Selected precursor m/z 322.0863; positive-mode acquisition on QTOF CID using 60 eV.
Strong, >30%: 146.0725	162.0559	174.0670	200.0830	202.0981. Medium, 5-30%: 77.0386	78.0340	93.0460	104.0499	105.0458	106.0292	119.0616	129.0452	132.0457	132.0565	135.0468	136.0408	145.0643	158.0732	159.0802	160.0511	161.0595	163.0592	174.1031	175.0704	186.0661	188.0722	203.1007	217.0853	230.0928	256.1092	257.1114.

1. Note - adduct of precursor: [M+H]+
2. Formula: C14H15N3O4S
3. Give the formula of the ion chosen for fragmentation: C14H16N3O4S+
4. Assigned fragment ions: 256.1092 C14H14N3O2+; 230.0928 C12H12N3O2+; 202.0981 C11H12N3O+; 200.0830 C11H10N3O+; 174.0670 C9H8N3O+; 160.0511 C8H6N3O+; 146.0725 C8H8N3+; 105.0458 C6H5N2+
5. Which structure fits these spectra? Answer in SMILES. O=S1(=O)CCc2nnc(-c3ccc4c(c3)OCCO4)n2CC1
